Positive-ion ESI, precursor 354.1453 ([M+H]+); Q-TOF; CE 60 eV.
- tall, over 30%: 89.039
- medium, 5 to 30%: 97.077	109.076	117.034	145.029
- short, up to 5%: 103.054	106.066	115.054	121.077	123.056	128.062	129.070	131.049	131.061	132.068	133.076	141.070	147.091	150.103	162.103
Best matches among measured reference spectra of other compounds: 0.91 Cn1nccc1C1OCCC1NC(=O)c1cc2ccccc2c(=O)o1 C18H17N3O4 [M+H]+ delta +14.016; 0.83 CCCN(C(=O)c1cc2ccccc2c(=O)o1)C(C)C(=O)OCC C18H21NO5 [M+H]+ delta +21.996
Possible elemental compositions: C14H22F3N3O2S (-1.3 ppm), C19H19N3O4 (+1.3 ppm), C15H26F2NO2PS (-2.7 ppm), C9H17F6N7O (-5.2 ppm), C16H23N3O4S (-8.2 ppm); 67 CHNOPSFCl formulas within 10 ppm
Empirical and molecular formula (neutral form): C19H19N3O4
Inferred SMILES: C1(c2cnn(C)c2C)OCCC1NC(=O)c1cc2ccccc2c(=O)o1
Putative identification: N-[(2R,3S)-2-(1,5-dimethyl-1H-pyrazol-4-yl)oxolan-3-yl]-1-oxo-1H-isochromene-3-carboxamide
